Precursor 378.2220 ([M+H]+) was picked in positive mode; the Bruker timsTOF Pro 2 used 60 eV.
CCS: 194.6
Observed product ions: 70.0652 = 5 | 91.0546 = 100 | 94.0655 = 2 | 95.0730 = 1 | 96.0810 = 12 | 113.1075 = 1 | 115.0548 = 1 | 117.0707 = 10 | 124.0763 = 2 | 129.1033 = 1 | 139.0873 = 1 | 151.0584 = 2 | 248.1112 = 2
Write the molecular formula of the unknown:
C20H31N3O2S
Annotation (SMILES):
CC(C)NC(=O)CN1CCC(NC(=O)C(C)SCc2ccccc2)CC1
Putative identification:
2-(benzylsulfanyl)-N-(1-{[(propan-2-yl)carbamoyl]methyl}piperidin-4-yl)propanamide
